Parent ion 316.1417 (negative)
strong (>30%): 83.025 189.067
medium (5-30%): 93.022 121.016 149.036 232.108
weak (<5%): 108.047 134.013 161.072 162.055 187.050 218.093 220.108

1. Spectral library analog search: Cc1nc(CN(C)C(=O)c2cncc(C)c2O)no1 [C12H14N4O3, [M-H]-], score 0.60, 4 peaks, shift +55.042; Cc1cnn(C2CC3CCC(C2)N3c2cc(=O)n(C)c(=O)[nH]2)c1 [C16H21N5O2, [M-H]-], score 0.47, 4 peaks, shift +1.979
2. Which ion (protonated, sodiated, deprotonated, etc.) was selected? [M-H]-
3. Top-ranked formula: C15H19N5O3
4. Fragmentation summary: 232.108 C12H14N3O2-, 218.093 C11H12N3O2-, 189.067 C10H9N2O2-, 149.036 C7H5N2O2-, 83.025 C3H3N2O-
5. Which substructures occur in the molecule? amide, tertiary amine, pyridine, pyrrolidine
6. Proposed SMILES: Cc1nc(CN(C)C2CCN(C(=O)c3ccc(O)nc3)C2)no1
7. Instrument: Bruker timsTOF Pro 2
8. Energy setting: 40 eV
9. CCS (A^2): 170.8
